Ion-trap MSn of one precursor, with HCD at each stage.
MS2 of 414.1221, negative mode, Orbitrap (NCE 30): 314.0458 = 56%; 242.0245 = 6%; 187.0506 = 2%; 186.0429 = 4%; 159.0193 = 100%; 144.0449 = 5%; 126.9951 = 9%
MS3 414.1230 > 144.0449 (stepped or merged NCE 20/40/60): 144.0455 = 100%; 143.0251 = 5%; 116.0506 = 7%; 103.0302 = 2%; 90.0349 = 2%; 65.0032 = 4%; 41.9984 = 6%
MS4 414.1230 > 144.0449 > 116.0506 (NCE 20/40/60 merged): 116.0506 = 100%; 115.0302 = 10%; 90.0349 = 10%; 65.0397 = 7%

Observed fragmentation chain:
C21H21ClN3O4- -(C12H15ClN2O3)-> C9H6NO- -(CO)-> C8H6N-
- Adduct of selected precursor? [M-H]-
- Best-fit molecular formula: C21H22ClN3O4
- Putative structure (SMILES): CC(Oc1ccccc1Cl)C(=O)Nc1ccc2onc(CN3CCOCC3)c2c1
